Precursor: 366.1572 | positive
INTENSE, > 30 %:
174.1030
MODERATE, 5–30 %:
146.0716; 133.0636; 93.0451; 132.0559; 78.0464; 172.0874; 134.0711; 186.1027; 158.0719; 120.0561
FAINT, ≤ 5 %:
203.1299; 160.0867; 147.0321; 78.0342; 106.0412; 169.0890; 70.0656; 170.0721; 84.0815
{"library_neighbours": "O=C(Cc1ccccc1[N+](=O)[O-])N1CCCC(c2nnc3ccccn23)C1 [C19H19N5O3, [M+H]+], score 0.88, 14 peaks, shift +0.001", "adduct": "[M+H]+", "neutral_mass": "365.1488", "formula": "C19H19N5O3", "fragments": "174.1030 C10H12N3+, 172.0874 C10H10N3+, 146.0716 C8H8N3+, 132.0559 C7H6N3+, 78.0464 C6H6+", "groups": "amide; nitro; benzene ring; pyridine; piperidine", "smiles": "O=C(Cc1ccc([N+](=O)[O-])cc1)N1CCCC(c2nnc3ccccn23)C1", "instrument": "Bruker timsTOF Pro 2", "collision_energy": "60 eV", "ccs": "174.1"}
